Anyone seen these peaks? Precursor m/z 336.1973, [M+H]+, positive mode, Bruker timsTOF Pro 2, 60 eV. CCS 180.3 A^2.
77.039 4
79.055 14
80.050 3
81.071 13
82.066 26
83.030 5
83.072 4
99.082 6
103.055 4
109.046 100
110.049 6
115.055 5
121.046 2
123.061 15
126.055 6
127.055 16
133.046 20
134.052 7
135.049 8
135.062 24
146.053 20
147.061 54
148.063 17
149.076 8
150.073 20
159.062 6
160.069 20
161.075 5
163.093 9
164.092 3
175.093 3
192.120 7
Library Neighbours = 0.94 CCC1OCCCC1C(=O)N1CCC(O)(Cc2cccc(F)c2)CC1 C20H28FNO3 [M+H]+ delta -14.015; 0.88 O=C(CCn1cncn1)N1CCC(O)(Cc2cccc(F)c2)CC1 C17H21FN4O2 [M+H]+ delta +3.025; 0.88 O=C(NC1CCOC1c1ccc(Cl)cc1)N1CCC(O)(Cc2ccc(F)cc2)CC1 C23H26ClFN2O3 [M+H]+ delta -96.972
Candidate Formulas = C19H26FNO3 (+1.0 ppm), C16H27F2NO4 (-2.4 ppm), C17H23F2N5 (-6.4 ppm), C14H29N3O4S (+6.4 ppm), C14H24F3N5O (-9.8 ppm); 23 CHNOPSFCl formulas within 10 ppm
Formula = C19H26FNO3
Smiles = c1cc(F)cc(CC2(O)CCN(C(=O)C3CCCOC3C)CC2)c1
